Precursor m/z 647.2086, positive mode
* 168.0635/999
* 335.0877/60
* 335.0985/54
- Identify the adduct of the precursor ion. [2M+Na]+
- Provide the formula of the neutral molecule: C15H15F3N2O2
- Instrument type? Bruker timsTOF Pro 2
- Which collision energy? 60 eV
- Collision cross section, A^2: 240.8
